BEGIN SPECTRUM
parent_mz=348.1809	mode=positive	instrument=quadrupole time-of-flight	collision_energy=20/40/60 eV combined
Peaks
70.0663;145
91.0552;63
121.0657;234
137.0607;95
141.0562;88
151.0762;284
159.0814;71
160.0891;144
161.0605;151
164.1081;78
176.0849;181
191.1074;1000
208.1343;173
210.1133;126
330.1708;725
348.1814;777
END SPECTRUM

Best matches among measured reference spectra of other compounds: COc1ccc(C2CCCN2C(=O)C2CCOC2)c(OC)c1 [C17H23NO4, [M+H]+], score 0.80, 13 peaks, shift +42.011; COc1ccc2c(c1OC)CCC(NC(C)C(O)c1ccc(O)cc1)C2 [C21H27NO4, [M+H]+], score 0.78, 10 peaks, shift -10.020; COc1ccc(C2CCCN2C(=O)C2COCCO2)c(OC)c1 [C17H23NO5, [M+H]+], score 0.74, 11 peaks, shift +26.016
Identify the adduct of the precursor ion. [M+H]+
What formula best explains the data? C19H25NO5
Annotated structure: COc1ccc(C2CCCN2C(=O)C2CCC(C(=O)O)C2)c(OC)c1
